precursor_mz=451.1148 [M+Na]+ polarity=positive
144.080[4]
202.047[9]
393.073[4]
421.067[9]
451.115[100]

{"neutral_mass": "428.1251", "candidate_formulas": "C21H27Cl2FN2S (-0.1 ppm), C15H26Cl2F4N2O3 (-0.2 ppm), C21H21ClN4O4 (+1.0 ppm), C14H18ClF5N8 (-1.7 ppm); 124 CHNOPSFCl formulas within 5 ppm", "formula": "C21H21ClN4O4", "groups": "amide; methoxy; benzene ring; pyrazole; aryl chloride", "smiles": "COc1ccc(C=NNC(=O)c2ccn(Cc3ccc(Cl)cc3)n2)c(OC)c1OC", "instrument": "Orbitrap ID-X, MSn scans merged into one pseudo-MS2", "collision_energy": "stepped or merged NCE 20/40/45/60"}
